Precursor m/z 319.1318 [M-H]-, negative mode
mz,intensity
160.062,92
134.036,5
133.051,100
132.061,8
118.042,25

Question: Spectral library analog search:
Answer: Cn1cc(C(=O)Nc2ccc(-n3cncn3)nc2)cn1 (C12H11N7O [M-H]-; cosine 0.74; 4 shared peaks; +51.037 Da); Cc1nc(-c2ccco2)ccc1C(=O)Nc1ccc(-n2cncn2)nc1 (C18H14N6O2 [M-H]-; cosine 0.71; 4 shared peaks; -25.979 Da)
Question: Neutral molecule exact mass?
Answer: 320.1386
Question: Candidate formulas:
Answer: C19H19F3O (+0.9 ppm), C17H16N6O (+1.6 ppm), C8H22ClFN6O4 (+4.9 ppm), C12H16F4N6 (+5.7 ppm), C12H22FN4O3P (-7.1 ppm); 47 CHNOPSFCl formulas within 10 ppm
Question: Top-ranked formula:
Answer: C17H16N6O
Question: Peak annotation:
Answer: 160.062 C7H6N5-; 134.036 C6H4N3O-; 133.051 C6H5N4-
Question: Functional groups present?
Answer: urea, benzene ring, pyrazole, pyrimidine
Question: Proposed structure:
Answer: O=C(Nc1cnn(-c2ncccn2)c1)NC1CCc2ccccc21
Question: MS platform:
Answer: Bruker timsTOF Pro 2
Question: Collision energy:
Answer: 40 eV
Question: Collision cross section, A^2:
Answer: 186.5
